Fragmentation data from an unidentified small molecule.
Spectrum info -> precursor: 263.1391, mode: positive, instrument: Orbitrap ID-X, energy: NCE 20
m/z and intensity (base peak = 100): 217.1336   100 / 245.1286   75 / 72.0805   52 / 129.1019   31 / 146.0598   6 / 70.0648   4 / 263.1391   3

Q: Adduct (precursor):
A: [M+H]+
Q: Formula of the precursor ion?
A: C14H19N2O3+
Q: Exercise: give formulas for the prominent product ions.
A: 245.1286 C14H17N2O2+; 217.1336 C13H17N2O+; 146.0598 C9H8NO+; 129.1019 C6H13N2O+; 72.0805 C4H10N+; 70.0648 C4H8N+
Q: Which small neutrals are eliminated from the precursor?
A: H2O (water) to 245.1286
Q: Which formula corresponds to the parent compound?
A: C14H18N2O3
Q: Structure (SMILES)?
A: O=C(NCC(=O)N1CCCC1)C(O)c1ccccc1
